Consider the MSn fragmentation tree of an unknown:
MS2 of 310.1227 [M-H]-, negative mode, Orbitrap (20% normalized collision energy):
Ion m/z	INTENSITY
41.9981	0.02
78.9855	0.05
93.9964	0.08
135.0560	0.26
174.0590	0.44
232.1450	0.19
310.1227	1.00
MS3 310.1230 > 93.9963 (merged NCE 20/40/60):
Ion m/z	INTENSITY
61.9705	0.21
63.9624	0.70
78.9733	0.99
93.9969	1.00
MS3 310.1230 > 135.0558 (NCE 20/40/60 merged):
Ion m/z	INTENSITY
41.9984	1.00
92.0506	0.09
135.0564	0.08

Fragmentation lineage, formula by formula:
C14H20N3O3S- -(C13H16N2O)-> CH4NO2S-
C14H20N3O3S- -(C7H13NO2S)-> C7H7N2O-
FORMULA	C14H21N3O3S
SMILES	Cc1ncccc1C(=O)NCC1CCN(S(C)(=O)=O)CC1
